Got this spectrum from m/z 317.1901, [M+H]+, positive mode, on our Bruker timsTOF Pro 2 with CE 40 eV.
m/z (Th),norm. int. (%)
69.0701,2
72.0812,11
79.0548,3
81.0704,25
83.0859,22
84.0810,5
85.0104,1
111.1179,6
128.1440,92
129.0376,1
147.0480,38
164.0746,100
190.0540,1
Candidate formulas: C23H24O (+0.3 ppm), C15H28N2O3S (+2.4 ppm), C12H27ClF2N4O (-4.2 ppm), C17H26F2O3 (-6.9 ppm); 21 CHNOPSFCl formulas within 10 ppm. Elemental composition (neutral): C15H28N2O3S. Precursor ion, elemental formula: C15H29N2O3S+. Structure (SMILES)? CC1CCC(NC(=O)NC2CC2CC(C)(C)C)CS1(=O)=O.
